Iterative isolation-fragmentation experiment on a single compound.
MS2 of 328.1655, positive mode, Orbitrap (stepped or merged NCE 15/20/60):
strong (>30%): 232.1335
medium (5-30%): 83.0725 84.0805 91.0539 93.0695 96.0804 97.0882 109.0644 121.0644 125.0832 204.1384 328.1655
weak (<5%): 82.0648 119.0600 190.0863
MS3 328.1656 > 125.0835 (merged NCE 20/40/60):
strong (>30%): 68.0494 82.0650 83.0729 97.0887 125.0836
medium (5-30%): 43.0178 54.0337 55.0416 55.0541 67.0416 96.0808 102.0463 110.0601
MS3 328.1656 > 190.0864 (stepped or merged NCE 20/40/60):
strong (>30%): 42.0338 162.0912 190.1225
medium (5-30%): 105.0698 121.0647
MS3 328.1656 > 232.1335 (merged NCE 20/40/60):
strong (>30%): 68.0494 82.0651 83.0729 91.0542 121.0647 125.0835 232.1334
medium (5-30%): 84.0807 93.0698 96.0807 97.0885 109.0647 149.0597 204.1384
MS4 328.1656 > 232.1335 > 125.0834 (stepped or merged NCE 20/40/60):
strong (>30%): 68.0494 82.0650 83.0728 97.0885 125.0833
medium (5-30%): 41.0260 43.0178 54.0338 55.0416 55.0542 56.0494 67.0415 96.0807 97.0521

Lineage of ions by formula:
C18H22N3O3+ -(C11H11N2O2)-> C7H11NO+
C18H22N3O3+ -(C7H10N2O)-> C11H12NO2+
C18H22N3O3+ -(C4H4N2O)-> C14H18NO2+ -(C7H7O)-> C7H11NO+
{"adduct": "[M+H]+", "formula": "C18H21N3O3", "smiles": "O(c1ccncn1)C1CCCN(C(=O)COc2ccccc2C)C1"}
